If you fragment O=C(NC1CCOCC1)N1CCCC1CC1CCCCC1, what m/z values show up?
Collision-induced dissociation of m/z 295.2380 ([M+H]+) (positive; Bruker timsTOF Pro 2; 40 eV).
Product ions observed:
dominant (> 30 %) at m/z 98.061 [C5H8NO+] 95.086 [C7H11+] 194.155 [C12H20NO+].
intermediate (5–30 %) at m/z 109.102 [C8H13+] 100.076 [C5H10NO+] 112.076 [C6H10NO+] 81.070 [C6H9+] 70.066 [C4H8N+] 177.128 [C12H17O+] 149.133 [C11H17+] 168.175 [C11H22N+] 126.092 [C7H12NO+].
